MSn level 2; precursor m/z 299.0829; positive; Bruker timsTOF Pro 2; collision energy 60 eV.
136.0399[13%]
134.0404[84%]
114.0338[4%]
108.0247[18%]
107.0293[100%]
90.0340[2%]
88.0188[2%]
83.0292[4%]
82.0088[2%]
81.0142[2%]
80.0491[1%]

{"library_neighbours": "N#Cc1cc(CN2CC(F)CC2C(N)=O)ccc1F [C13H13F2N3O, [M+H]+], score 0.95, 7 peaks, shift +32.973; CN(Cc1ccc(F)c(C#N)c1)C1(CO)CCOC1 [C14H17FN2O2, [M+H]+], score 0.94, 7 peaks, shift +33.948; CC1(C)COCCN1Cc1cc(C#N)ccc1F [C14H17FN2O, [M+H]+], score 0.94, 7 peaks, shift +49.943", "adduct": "[M+H]+", "neutral_mass": "298.0754", "formula": "C16H11FN2O3", "fragments": "134.0404 C8H5FN+, 114.0338 C8H4N+, 107.0293 C7H4F+", "rdbe": "12", "smiles": "N#Cc1cc(COc2cccc3c2NC(=O)CO3)ccc1F"}
